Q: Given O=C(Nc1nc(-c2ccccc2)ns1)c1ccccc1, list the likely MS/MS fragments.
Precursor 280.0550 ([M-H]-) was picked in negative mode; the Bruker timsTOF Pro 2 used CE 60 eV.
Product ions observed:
77.0397|7 = C6H5-
102.0344|8 = C7H4N-
145.0408|100
CCS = 164.9
